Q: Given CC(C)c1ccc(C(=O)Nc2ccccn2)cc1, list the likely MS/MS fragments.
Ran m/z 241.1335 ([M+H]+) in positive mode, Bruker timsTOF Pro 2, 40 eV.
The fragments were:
LARGE (> 30 %): 91.055 [C7H7+], 119.086 [C9H11+], 147.081 [C10H11O+]. MEDIUM (5–30 %): 78.034 [C5H4N+], 104.062 [C8H8+], 117.070 [C9H9+], 132.057 [C9H8O+]. SMALL (≤ 5 %): 93.070, 103.054 [C8H7+].
CCS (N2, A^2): 159.2
